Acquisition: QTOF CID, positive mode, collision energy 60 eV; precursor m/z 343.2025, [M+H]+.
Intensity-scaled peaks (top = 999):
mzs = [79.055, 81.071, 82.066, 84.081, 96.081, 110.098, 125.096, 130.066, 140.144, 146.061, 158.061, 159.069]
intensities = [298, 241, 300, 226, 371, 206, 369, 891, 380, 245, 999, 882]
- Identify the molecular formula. C20H26N2O3
- Anything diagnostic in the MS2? 84.081 = tetrahydropyridinium (piperidine type)
- Detected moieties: amide; alcohol; benzene ring; pyridine; piperidine
- Structure, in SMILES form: CC(C)C1(CO)CCCN(C(=O)Cn2ccc(=O)c3ccccc32)C1
